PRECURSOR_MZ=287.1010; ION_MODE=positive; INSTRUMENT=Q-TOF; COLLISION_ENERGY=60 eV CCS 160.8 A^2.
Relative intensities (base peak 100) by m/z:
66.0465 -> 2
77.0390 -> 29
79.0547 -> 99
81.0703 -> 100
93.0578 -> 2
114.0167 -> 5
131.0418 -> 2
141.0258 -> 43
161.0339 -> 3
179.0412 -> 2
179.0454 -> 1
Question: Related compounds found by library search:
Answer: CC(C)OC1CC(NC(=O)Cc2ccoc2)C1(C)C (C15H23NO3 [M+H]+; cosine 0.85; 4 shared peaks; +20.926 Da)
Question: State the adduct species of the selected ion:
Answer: [M+H]+
Question: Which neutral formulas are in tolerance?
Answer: C9H23N2O2PS2 (-0.5 ppm), C13H13F3N2O2 (+2.8 ppm), C11H18F3O3P (-2.9 ppm), C12H18ClF3O2 (-3.6 ppm), C15H14N2O4 (-5.7 ppm); 39 CHNOPSFCl formulas within 10 ppm
Question: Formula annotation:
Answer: C13H13F3N2O2
Question: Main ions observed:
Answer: 161.0339 C8H5N2O2+; 141.0258 C6H3F2N2+; 81.0703 C6H9+; 79.0547 C6H7+; 77.0390 C6H5+
Question: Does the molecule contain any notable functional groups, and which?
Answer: amide; pyridine; trifluoromethyl
Question: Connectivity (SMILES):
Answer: O=C(Nc1cc(C(F)(F)F)c[nH]c1=O)C1CC=CCC1
